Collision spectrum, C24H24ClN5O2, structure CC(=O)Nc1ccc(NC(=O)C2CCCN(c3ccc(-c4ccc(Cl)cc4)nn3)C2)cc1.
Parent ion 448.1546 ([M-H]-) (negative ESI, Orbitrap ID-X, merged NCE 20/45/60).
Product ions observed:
- 106.053 | 0.097 [C6H6N2-],
- 149.072 | 1.000 [C8H9N2O-],
- 161.072 | 0.101 [C9H9N2O-],
- 203.038 | 0.112 [C11H8ClN2-],
- 230.049 | 0.612 [C12H9ClN3-],
- 286.076 | 0.074 [C15H13ClN3O-],
- 448.154 | 0.492 [C24H23ClN5O2-]
